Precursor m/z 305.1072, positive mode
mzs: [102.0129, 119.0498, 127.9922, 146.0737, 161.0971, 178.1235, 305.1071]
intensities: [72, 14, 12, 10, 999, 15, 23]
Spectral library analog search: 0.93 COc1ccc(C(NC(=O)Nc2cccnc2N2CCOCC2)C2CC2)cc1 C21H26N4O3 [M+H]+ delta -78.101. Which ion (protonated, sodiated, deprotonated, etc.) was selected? [M+H]+. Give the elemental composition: C14H16N4O2S. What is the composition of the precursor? C14H17N4O2S+. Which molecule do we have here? 1-[cyclopropyl(4-methoxyphenyl)methyl]-3-(1,2,3-thiadiazol-5-yl)urea. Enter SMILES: COc1ccc(C(NC(=O)Nc2cnns2)C2CC2)cc1. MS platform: Bruker timsTOF Pro 2. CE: 20 eV. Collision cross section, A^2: 171.3.
